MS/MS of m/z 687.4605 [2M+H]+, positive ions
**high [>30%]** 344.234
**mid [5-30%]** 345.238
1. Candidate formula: C20H29N3O2
2. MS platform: Bruker timsTOF Pro 2
3. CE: 20 eV
4. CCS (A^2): 257.2
